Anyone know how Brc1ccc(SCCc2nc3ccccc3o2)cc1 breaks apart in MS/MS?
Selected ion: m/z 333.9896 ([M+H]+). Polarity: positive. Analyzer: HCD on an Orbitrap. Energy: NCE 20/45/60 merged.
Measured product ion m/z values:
44.9793 ... 26 = CHS+
65.0384 ... 55
93.0334 ... 23
121.0106 ... 43 = C7H5S+
122.0184 ... 571 = C7H6S+
146.0600 ... 717 = C9H8NO+
147.0679 ... 52 = C9H9NO+
178.0322 ... 72 = C9H8NOS+
186.9214 ... 51 = C6H4BrS+
200.9371 ... 177 = C7H6BrS+
333.9892 ... 999 = C15H13BrNOS+
